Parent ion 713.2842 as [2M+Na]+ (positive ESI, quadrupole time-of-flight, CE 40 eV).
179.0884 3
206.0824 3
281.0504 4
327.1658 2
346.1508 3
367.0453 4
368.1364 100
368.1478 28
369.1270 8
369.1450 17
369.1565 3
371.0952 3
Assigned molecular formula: C18H20FN3O3. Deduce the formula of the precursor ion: C36H40F2N6NaO6+.
